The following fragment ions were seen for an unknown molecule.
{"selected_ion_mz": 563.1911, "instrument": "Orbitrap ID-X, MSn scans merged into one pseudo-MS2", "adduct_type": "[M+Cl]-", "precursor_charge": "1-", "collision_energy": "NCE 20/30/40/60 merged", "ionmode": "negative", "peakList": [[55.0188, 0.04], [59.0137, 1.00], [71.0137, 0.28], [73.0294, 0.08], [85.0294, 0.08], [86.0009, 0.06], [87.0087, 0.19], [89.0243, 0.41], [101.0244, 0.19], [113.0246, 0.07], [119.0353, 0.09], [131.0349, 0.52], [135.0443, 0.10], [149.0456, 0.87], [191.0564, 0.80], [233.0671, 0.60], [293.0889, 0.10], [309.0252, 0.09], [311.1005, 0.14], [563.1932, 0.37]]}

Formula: C25H36O12
Groups: alcohol, glycoside, alkyne
Name: Coreoside b
Smiles: OCC=CC#CC#CC=CCCC(CCO)OC1OC(CO)C(O)C(O)C1OC1OCC(O)C(O)C1O
